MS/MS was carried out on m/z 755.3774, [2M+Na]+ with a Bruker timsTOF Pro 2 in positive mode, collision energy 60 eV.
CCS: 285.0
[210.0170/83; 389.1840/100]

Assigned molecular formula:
C22H26N2O3
Main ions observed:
389.1840 C22H26N2NaO3+, 210.0170 C10H5NNaO3+
Suggested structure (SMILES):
O=C(c1ccc(-c2ccco2)[nH]c1=O)N1CCCC1CC1CC2CCC1C2
What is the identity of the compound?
3-[2-({bicyclo[2.2.1]heptan-2-yl}methyl)pyrrolidine-1-carbonyl]-6-(furan-2-yl)-1,2-dihydropyridin-2-one
